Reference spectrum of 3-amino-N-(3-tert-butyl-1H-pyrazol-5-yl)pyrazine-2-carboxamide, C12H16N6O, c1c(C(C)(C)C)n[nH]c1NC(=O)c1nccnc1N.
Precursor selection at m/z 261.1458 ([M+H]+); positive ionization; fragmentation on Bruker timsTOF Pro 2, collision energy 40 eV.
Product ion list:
67.0295; 13 / 84.0560; 15 / 94.0403; 100 / 122.0352; 6 / 140.1187; 55 / 187.0735; 8 / 227.1046; 3 / 228.1132; 2 / 243.1355; 18
